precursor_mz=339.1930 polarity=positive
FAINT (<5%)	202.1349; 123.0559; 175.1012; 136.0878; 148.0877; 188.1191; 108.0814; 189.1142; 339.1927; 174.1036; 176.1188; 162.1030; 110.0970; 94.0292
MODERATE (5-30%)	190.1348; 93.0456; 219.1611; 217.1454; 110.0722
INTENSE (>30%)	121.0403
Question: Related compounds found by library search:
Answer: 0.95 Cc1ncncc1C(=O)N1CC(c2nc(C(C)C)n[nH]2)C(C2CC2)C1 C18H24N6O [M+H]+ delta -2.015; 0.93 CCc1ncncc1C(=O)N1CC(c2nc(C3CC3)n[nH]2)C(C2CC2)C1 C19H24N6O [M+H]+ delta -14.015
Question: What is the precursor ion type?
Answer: [M+H]+
Question: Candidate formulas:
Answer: C18H22N6O (+0.6 ppm), C15H31FN2OS2 (-1.4 ppm), C18H27FN2OS (+8.6 ppm), C15H32ClN2O2P (-9.7 ppm); 35 CHNOPSFCl formulas within 10 ppm
Question: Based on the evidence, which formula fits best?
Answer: C18H22N6O
Question: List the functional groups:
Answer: amide; pyrrolidine; pyrimidine
Question: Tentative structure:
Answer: Cc1ncncc1C(=O)N1CC(c2nc(C3CC3)n[nH]2)C(C2CC2)C1
Question: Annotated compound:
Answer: 5-[(3R,4R)-3-cyclopropyl-4-(3-cyclopropyl-1H-1,2,4-triazol-5-yl)pyrrolidine-1-carbonyl]-4-methylpyrimidine
Question: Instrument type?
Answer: Bruker timsTOF Pro 2
Question: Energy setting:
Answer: 40 eV
Question: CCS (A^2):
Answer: 182.0
